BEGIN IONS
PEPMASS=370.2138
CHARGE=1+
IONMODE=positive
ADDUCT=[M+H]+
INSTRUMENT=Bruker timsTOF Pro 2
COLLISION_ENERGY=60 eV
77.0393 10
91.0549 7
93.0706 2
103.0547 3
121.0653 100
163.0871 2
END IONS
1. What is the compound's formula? C21H27N3O3
2. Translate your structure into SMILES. CCCOc1ccc(CNC(=O)c2cc(N3CCOCC3)ccn2)c(C)c1
